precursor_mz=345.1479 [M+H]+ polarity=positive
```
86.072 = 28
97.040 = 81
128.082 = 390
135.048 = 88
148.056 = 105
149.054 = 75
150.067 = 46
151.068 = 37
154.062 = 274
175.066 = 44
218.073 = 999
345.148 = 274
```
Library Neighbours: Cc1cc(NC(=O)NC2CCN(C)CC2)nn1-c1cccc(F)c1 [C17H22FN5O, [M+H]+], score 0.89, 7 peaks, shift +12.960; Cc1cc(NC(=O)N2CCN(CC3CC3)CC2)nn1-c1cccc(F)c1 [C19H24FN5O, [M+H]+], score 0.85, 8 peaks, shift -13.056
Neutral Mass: 344.1397
Formula: C16H17FN6O2
Fragments: 218.073 C11H9FN3O+; 175.066 C10H8FN2+; 154.062 C6H8N3O2+; 128.082 C5H10N3O+; 97.040 C4H5N2O+
Smiles: Cc1nc(CN(C)C(=O)Nc2cc(C)n(-c3cccc(F)c3)n2)no1
Name: 1-[1-(3-fluorophenyl)-5-methyl-1H-pyrazol-3-yl]-3-methyl-3-[(5-methyl-1,2,4-oxadiazol-3-yl)methyl]urea
Instrument: Bruker timsTOF Pro 2
Collision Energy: 20/40/60 eV combined
Ccs: 183.5
